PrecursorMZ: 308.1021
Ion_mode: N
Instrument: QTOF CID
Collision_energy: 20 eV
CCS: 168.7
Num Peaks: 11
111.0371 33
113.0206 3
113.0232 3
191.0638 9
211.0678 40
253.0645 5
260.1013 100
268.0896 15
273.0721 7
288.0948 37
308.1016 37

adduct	[M-H]-
formula	C15H14F3N3O
smiles	CC(c1cc(F)ccc1F)N(C)C(=O)Nc1ccncc1F
